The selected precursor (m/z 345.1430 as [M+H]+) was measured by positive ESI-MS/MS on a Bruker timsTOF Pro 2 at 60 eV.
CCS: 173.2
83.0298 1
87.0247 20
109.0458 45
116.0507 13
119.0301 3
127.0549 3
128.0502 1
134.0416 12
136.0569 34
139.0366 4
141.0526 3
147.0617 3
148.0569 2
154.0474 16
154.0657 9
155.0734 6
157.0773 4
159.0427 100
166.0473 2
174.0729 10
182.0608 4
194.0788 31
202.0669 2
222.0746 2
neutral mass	344.1348
candidate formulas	C16H19F3N2O3 (+2.8 ppm), C16H22ClF5 (+7.9 ppm), C19H16N6O (-8.2 ppm), C16H25ClN2O2S (+9.3 ppm); 72 CHNOPSFCl formulas within 10 ppm
formula	C16H19F3N2O3
fragments	159.0427 C8H6F3+, 155.0734 C11H9N+, 154.0657 C11H8N+
groups	amide, lactam, alcohol, benzene ring, trifluoromethyl
smiles	CC(C)(O)C(=O)NC1CC(=O)N(Cc2ccccc2C(F)(F)F)C1
name	2-hydroxy-2-methyl-N-(5-oxo-1-{[2-(trifluoromethyl)phenyl]methyl}pyrrolidin-3-yl)propanamide
